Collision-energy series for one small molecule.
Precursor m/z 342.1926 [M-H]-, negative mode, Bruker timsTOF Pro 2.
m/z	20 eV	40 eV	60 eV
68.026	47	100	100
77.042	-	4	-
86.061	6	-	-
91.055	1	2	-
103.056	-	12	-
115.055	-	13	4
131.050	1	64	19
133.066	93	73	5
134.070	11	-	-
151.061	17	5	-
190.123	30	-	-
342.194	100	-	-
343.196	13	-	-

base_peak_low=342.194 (C18H24N5O2-); base_peak_high=68.026 (C2H2N3-)
FORMULA	C18H25N5O2
SMILES	CC(Cn1cncn1)NC(=O)N1CCOC(CCc2ccccc2)C1
NAME	2-(2-phenylethyl)-N-[1-(1H-1,2,4-triazol-1-yl)propan-2-yl]morpholine-4-carboxamide
